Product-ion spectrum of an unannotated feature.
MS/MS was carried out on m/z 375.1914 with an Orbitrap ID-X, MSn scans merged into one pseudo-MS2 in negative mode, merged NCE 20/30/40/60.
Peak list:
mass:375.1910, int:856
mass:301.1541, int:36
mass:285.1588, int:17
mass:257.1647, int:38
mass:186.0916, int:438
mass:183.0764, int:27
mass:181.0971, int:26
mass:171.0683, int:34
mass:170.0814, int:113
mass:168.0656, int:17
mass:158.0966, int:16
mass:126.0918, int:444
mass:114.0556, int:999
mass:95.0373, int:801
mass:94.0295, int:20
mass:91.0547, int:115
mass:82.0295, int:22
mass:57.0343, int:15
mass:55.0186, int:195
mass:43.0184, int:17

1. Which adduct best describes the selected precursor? [M-H]-
2. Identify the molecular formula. C20H28N2O5
3. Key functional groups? carboxylic acid; ester; amide; secondary amine; benzene ring; pyrrolidine
4. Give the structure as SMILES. CCOC(=O)C(CCc1ccccc1)NC(C)C(=O)N1CCCC1C(=O)O
5. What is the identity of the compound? enalapril
